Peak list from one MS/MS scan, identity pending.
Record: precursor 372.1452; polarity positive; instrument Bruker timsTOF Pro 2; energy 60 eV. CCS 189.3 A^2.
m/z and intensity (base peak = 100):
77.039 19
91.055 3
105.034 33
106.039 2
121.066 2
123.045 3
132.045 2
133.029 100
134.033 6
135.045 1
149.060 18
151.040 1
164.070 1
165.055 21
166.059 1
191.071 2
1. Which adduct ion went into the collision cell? [M+H]+
2. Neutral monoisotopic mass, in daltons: 371.1369
3. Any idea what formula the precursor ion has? C20H22NO6+
4. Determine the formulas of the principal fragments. 165.055 C9H9O3+; 133.029 C8H5O2+; 105.034 C7H5O+
5. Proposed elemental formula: C20H21NO6
6. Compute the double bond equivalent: 11
7. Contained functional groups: carboxylic acid, amide, methoxy, benzene ring
8. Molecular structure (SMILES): COc1ccc(CNC(=O)CCc2ccc3c(c2)OCCO3)cc1C(=O)O
